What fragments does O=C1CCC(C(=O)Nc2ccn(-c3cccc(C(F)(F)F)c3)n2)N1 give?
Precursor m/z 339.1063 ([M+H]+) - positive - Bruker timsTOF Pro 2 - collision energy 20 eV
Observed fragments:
84.045[6] | 228.075[100] | 294.085[22] | 339.107[39]
Collision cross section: 182.1
